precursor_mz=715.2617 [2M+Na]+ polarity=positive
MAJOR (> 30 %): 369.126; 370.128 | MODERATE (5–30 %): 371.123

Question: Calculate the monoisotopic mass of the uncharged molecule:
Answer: 346.1351
Question: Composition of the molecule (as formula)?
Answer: C18H22N2O3S
Question: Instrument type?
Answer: Bruker timsTOF Pro 2
Question: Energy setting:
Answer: 40 eV
Question: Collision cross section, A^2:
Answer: 249.8
